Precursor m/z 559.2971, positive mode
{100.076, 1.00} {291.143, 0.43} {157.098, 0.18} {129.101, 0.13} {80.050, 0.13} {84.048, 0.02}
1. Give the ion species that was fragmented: [2M+Na]+
2. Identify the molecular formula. C12H20N4O3
3. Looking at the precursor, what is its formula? C24H40N8NaO6+
4. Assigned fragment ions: 291.143 C12H20N4NaO3+, 157.098 C7H13N2O2+, 129.101 C6H13N2O+, 100.076 C5H10NO+, 80.050 C5H6N+
5. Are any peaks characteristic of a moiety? 100.076 = methylene-morpholinium
6. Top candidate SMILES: n1c(CN2CCOC(C)C2C(N)=O)noc1CCC
7. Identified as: (2R,3S)-2-methyl-4-[(5-propyl-1,2,4-oxadiazol-3-yl)methyl]morpholine-3-carboxamide
8. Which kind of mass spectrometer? Bruker timsTOF Pro 2
9. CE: 60 eV
10. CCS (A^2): 222.1
